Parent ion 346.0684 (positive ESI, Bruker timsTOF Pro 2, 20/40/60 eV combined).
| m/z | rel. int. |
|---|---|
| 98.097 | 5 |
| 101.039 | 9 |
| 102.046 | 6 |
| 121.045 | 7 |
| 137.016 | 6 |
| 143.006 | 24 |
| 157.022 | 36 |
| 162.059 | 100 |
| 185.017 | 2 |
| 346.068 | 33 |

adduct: [M+H]+
precursor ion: C15H18ClFNO3S+
formula: C15H17ClFNO3S
groups: amide; sulfone; benzene ring; pyrrolidine; aryl fluoride; aryl chloride
smiles: C12CN(C(=O)CCc3ccc(Cl)c(F)c3)CC1CS(=O)(=O)C2
name: (3aR,6aS)-5-[3-(4-chloro-3-fluorophenyl)propanoyl]-hexahydro-1H-2lambda6-thieno[3,4-c]pyrrole-2,2-dione
